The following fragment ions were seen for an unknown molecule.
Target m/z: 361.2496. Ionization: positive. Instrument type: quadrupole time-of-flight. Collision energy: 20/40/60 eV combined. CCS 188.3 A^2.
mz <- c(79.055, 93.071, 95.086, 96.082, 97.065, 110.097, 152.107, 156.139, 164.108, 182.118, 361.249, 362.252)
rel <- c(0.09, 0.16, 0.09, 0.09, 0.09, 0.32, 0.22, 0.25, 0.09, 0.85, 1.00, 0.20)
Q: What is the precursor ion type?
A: [M+H]+
Q: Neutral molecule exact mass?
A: 360.2413
Q: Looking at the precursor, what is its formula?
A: C21H33N2O3+
Q: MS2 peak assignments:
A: 182.118 C10H16NO2+; 156.139 C9H18NO+; 110.097 C7H12N+
Q: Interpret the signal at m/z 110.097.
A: C7H12N+
Q: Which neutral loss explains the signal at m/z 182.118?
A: C11H17NO
Q: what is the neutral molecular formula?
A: C21H32N2O3
Q: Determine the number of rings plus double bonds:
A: 7
Q: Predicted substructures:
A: urea, benzene ring, piperidine
Q: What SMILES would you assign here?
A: CCCOc1cccc(CCNC(=O)N2CCCC3(CCOCC3)C2)c1
